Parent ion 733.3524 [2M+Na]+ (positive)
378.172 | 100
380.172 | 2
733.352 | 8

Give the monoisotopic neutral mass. 355.1817. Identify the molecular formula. C18H29NO4S. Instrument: Bruker timsTOF Pro 2. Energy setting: 20 eV. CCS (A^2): 269.7.
